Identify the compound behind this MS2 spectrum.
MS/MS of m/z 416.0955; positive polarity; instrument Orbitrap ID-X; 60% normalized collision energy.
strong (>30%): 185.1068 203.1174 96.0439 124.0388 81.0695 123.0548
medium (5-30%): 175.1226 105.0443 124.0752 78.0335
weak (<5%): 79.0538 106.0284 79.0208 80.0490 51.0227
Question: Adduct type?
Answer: [M+H]+
Question: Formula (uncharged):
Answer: C20H22BrN3O2
Question: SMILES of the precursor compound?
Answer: C1CCCC(NC(=O)c2ccccn2)(C(=O)Nc2ccc(C)c(Br)c2)C1
Question: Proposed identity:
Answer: N-{1-[(3-bromo-4-methylanilino)carbonyl]cyclohexyl}-2-pyridinecarboxamide
